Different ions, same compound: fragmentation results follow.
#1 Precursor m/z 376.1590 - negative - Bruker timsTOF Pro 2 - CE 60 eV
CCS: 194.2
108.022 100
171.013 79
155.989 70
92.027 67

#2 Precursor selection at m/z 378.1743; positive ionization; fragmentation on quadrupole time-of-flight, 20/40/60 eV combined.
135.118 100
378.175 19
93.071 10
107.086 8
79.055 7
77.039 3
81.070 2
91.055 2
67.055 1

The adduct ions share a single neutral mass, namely 377.1663 from 376.1590 as [M-H]-, 377.1670 from 378.1743 as [M+H]+.
FORMULA: C20H27NO4S
FRAGMENTS: from the [M-H]- precursor, 171.013 C7H7O3S-, 155.989 C6H4O3S-, 92.027 C6H4O-
SMILES: CC(Oc1ccc(S(C)(=O)=O)cc1)C(=O)NC12CC3CC(CC(C3)C1)C2
